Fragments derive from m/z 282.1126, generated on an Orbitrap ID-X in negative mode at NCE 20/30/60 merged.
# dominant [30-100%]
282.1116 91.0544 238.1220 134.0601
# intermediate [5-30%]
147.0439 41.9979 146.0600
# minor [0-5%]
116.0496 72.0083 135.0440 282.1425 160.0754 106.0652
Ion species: [M-H]-
What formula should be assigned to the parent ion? C17H16NO3-
Interpret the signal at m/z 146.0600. C9H8NO-
Q: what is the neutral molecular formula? C17H17NO3
RDB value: 10
What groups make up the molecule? carboxylic acid, amide, benzene ring
SMILES: Cc1ccc(C(=O)NC(Cc2ccccc2)C(=O)O)cc1
